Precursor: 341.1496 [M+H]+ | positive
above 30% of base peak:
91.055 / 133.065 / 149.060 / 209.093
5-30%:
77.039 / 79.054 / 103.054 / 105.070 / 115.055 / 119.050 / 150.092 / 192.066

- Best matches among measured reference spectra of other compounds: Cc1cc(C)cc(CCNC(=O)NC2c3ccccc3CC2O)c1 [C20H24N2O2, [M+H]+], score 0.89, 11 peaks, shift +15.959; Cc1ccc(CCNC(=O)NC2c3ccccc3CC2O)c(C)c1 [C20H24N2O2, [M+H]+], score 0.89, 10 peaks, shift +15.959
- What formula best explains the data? C19H20N2O4
- Top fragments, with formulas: 209.093 C10H13N2O3+, 149.060 C9H9O2+, 133.065 C9H9O+
- What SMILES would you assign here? O=C(NCCc1ccc2c(c1)OCO2)NC1c2ccccc2CC1O
- Which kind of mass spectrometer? Bruker timsTOF Pro 2
- Which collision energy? 20/40/60 eV combined
- Collision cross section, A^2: 170.0
